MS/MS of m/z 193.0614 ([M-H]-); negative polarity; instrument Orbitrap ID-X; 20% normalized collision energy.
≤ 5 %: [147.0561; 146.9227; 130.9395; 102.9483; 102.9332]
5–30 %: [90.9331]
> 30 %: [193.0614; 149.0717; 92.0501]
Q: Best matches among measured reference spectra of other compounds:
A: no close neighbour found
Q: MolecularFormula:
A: C9H10N2O3
Q: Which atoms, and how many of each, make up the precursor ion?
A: C9H9N2O3-
Q: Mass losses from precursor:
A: CO2 (carbon dioxide) to 149.0717
Q: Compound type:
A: Benzoic acids and derivatives
Q: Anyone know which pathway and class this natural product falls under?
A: Amino acids and Peptides / Small peptides
Q: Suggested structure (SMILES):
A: Nc1ccc(C(=O)NCC(=O)O)cc1
Q: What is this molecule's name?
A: 4-Aminohippuric acid
Q: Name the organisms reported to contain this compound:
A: Daphnia magna
